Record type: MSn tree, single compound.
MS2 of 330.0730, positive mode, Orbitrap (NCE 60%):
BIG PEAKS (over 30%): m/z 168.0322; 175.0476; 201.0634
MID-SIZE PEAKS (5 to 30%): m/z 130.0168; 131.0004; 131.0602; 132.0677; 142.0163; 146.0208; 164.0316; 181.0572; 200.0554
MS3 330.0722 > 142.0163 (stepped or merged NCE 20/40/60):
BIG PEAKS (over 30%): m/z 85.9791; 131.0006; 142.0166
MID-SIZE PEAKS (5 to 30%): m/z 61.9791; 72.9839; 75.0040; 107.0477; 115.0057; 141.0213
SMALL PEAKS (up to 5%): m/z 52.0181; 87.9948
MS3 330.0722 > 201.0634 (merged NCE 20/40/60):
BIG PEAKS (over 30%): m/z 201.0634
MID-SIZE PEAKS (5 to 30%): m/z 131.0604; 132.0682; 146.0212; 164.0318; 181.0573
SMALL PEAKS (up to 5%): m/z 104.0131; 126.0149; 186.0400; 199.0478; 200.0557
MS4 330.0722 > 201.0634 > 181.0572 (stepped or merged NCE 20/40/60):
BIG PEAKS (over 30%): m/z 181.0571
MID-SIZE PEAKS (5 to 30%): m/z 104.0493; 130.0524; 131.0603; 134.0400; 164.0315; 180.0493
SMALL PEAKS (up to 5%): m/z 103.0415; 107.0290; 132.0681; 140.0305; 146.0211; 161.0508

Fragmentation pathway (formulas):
C13H12ClF3N5+ -(C8H7F3N2)-> C5H5ClN3+
C13H12ClF3N5+ -(C4H4ClN3)-> C9H8F3N2+ -(FH)-> C9H7F2N2+
adduct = [M+H]+
formula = C13H11ClF3N5
smiles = FC(F)(F)c1ccnc(N2CC(Nc3ncc(Cl)cn3)C2)c1
